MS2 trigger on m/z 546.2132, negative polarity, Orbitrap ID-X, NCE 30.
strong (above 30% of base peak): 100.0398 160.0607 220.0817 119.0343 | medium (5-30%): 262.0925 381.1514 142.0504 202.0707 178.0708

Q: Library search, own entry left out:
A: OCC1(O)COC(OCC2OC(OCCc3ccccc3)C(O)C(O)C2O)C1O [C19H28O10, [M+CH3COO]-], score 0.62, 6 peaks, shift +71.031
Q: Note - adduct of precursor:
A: [M+HCOO]-
Q: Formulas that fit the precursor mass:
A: C24H32FN7S2 (+1.1 ppm), C16H36N7O7PS (+3.1 ppm), C18H35N3O13 (-4.0 ppm); 122 CHNOPSFCl formulas within 5 ppm
Q: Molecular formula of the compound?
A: C18H35N3O13
Q: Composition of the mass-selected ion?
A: C19H36N3O15-
Q: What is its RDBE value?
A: 3
Q: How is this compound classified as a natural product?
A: Carbohydrates > Polyols > Amino cyclitols
Q: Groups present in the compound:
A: alcohol; primary amine; glycoside
Q: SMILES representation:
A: NC1C(OC2C(CO)OC(OC3C(CO)OC(O)C(N)C3O)C(N)C2O)OC(CO)C(O)C1O
Q: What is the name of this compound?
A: D-Glucosaminide
Q: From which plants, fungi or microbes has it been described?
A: Mycosphaerella pinodes
